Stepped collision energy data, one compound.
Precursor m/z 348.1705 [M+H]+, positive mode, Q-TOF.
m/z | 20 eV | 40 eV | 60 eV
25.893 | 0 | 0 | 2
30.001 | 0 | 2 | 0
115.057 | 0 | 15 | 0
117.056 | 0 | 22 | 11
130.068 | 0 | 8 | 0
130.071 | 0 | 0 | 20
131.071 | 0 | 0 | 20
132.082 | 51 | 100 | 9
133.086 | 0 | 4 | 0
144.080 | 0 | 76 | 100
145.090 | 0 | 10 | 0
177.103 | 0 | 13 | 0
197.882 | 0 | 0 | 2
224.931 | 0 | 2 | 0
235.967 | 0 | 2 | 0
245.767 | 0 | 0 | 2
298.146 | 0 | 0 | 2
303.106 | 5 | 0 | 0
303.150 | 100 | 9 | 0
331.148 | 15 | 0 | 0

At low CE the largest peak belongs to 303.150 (C20H19N2O+); by high CE, 144.080 (C10H10N+) is largest.
Question: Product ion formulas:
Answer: 331.148 C21H19N2O2+; 303.150 C20H19N2O+; 177.103 C10H13N2O+; 145.090 C10H11N+; 144.080 C10H10N+; 132.082 C9H10N+; 117.056 C8H7N+
Question: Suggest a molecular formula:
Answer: C21H21N3O2
Question: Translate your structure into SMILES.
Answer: Cc1cccc2c(CC(=O)N3Cc4ccccc4CC3C(N)=O)c[nH]c12
Question: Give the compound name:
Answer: (3S)-2-[2-(7-methyl-1H-indol-3-yl)acetyl]-1,2,3,4-tetrahydroisoquinoline-3-carboxamide
